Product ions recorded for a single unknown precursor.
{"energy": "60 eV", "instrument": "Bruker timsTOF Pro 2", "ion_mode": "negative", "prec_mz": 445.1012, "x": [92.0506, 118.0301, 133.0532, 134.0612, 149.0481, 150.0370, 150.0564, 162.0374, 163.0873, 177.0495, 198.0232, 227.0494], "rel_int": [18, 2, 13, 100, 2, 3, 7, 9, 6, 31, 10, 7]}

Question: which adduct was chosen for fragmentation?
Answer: [M-H]-
Question: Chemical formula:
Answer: C20H22N4O4S2
Question: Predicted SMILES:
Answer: CC(=O)Nc1ccc(S(=O)(=O)N(C)CC(=O)Nc2nc3c(C)cc(C)cc3s2)cc1
